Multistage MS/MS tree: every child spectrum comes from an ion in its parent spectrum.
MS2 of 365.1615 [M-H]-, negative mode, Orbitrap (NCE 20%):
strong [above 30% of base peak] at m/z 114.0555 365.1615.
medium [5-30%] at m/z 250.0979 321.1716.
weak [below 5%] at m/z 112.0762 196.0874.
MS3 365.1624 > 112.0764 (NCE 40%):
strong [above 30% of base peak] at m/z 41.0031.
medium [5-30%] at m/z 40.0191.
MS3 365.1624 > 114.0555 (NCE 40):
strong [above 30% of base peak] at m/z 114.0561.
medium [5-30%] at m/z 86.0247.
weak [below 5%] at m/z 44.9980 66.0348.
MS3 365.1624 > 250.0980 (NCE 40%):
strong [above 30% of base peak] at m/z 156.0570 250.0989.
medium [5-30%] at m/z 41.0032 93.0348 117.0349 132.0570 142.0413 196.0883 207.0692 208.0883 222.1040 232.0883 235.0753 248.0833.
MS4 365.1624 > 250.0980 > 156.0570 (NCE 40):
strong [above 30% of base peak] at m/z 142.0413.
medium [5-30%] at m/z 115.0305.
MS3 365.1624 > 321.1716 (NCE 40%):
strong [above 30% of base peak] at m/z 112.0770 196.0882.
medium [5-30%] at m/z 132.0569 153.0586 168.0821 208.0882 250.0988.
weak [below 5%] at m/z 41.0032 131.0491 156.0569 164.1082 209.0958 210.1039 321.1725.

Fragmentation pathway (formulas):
C20H21N4O3- -(C14H11N3O2)-> C6H10NO-
C20H21N4O3- -(C15H13N3O)-> C5H8NO2-
C20H21N4O3- -(C5H9NO2)-> C15H12N3O-
C20H21N4O3- -(CO2)-> C19H21N4O-
1. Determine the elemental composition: C20H22N4O3
2. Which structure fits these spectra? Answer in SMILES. Cc1nc2c3ccccc3nn2c(C)c1CCC(=O)N1CCCC1C(=O)O
